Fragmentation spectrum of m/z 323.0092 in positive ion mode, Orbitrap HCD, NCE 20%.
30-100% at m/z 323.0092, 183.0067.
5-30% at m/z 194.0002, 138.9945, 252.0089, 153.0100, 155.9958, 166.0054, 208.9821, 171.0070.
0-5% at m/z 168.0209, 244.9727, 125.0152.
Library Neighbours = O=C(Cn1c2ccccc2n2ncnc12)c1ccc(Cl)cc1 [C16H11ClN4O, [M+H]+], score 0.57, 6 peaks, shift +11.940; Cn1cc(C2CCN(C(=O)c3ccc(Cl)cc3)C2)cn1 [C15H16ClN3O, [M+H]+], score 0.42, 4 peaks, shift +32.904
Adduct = [M+H]+
Neutral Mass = 322.0024
Formula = C13H8Cl2N4O2
Fragments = 183.0067 C6H4ClN4O+, 171.0070 C5H4ClN4O+, 153.0100 C8H6ClO+, 138.9945 C7H4ClO+
Groups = ketone; benzene ring; aryl chloride
Smiles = c1(C(=O)Cn2nc3ccc(Cl)nn3c2=O)ccc(Cl)cc1
